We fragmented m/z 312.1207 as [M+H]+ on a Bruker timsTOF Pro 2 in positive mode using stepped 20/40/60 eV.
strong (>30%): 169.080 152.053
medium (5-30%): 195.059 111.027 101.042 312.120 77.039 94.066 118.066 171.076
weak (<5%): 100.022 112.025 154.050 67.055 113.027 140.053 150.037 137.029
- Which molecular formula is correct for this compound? C14H21N3OS2
- Propose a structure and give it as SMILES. S1CCC(CNC(=O)N2CCCC2c2csc(C)n2)C1
